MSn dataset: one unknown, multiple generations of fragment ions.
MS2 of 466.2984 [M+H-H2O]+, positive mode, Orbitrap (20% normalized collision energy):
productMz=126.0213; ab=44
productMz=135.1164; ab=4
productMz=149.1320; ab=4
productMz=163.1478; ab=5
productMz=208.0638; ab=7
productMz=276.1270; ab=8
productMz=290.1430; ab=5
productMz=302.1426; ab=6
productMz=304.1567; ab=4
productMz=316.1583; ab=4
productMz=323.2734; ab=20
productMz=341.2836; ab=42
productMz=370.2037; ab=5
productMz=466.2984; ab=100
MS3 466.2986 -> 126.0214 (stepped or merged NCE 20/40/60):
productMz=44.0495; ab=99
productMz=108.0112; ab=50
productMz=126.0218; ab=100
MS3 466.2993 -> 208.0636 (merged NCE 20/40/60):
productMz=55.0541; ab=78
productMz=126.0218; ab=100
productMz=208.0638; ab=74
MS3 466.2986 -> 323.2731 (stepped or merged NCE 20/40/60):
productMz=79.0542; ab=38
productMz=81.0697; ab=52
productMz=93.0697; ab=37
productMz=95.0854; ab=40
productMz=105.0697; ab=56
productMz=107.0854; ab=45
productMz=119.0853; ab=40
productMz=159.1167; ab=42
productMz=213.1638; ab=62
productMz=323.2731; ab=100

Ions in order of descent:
C26H44NO4S+ -(C24H36O)-> C2H8NO3S+
C26H44NO4S+ -(C19H30)-> C7H14NO4S+
C26H44NO4S+ -(C2H9NO4S)-> C24H35+
{"formula": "C26H45NO5S", "class": "Steroids and steroid derivatives", "np_class": "Terpenoids; Steroids", "smiles": "C12(C)CCC3C(CCC4CC(O)CCC43C)C1CCC2C(C)CCC(=O)NCCS(=O)(=O)O", "name": "Taurolithocholic acid"}
